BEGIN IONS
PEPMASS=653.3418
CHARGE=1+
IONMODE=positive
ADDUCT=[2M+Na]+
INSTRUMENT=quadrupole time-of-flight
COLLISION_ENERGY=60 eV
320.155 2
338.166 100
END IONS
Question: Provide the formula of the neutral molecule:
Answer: C15H23F2N3O2
